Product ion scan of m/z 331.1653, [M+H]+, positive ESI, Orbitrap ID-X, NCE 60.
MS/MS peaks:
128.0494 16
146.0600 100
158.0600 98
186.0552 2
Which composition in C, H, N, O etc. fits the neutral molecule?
C18H22N2O4
Top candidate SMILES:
CCC(CC)(NC(=O)Cn1ccc2ccccc2c1=O)C(=O)OC
